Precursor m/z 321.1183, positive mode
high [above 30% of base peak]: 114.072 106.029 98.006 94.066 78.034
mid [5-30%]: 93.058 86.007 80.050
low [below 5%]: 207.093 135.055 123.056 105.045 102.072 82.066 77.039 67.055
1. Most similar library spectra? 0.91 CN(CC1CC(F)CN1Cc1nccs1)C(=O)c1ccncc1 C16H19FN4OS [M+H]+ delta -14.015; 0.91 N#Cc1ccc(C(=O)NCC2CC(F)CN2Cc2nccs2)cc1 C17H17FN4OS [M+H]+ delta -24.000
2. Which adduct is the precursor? [M+H]+
3. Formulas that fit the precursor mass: C7H19ClF2N8S (+0.1 ppm), C15H17FN4OS (+1.0 ppm), C14H24O4S2 (-1.8 ppm), C15H14F2N4O2 (+7.9 ppm); 59 CHNOPSFCl formulas within 10 ppm
4. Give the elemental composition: C15H17FN4OS
5. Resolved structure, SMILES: FC1CC(CNC(=O)c2ccncc2)N(Cc2nccs2)C1
6. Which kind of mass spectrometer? Bruker timsTOF Pro 2
7. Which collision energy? 60 eV
8. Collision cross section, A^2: 171.8
